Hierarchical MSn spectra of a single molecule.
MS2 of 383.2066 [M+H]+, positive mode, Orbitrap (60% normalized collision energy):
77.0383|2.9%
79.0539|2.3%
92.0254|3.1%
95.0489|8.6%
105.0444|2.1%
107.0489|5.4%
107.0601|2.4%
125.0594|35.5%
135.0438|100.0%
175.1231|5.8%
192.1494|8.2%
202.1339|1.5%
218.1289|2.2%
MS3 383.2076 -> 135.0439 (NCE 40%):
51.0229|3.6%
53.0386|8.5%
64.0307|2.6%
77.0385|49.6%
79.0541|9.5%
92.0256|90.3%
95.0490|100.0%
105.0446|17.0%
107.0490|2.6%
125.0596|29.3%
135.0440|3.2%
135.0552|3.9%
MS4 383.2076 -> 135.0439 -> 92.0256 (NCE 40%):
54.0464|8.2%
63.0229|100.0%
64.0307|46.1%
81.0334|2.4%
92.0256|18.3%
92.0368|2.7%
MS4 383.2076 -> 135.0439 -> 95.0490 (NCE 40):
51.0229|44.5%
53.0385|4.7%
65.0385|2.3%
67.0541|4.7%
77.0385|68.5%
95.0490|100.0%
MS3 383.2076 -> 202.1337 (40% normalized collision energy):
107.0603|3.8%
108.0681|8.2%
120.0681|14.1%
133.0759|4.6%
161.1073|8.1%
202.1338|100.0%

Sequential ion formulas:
C21H27N4O3+ -(C13H20N4O)-> C8H7O2+ -(C2H3O)-> C6H4O+
C21H27N4O3+ -(C13H20N4O)-> C8H7O2+ -(C2O)-> C6H7O+
C21H27N4O3+ -(C9H11NO3)-> C12H16N3+
FORMULA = C21H26N4O3
SMILES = COc1cccc(C(=O)NCC(=O)NCC2CCN(c3ccncc3)CC2)c1
